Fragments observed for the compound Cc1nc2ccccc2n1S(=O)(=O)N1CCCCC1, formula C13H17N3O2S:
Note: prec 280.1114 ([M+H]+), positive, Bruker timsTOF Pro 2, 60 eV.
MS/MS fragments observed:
| m/z | abundance | annotation |
| --- | --- | --- |
| 65.038 | 0.04 | C5H5+ |
| 82.065 | 0.08 | C5H8N+ |
| 84.081 | 0.88 | C5H10N+ |
| 90.033 | 0.05 |  |
| 92.049 | 0.18 |  |
| 104.050 | 0.10 |  |
| 131.061 | 1.00 | C8H7N2+ |
| 132.067 | 0.61 | C8H8N2+ |
Collision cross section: 157.6
